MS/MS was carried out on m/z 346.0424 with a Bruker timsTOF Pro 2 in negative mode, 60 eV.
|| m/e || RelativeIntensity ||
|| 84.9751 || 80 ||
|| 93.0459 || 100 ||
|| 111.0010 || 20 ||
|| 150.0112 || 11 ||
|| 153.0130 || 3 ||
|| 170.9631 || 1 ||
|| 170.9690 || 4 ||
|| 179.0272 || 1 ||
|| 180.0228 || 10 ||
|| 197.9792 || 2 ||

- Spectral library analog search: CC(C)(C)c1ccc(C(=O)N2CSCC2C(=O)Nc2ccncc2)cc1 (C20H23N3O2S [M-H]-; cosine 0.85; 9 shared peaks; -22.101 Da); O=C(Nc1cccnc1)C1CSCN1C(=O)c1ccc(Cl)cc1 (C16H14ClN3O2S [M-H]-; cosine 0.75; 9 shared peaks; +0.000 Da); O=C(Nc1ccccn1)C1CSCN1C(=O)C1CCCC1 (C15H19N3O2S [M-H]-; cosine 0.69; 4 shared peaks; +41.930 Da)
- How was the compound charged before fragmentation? [M-H]-
- Formula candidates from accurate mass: C16H14ClN3O2S (+0.4 ppm), C8H18ClN5O4S2 (+2.3 ppm), C14H13N5O2S2 (-4.0 ppm), C11H14ClF4N3OS (+4.2 ppm), C12H20Cl2FNO3S (-8.1 ppm); 106 CHNOPSFCl formulas within 10 ppm
- Composition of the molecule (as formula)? C16H14ClN3O2S
- Peak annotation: 111.0010 C6H4Cl-, 93.0459 C5H5N2-, 84.9751 C3HOS-
- Structure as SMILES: O=C(Nc1ccncc1)C1CSCN1C(=O)c1ccc(Cl)cc1
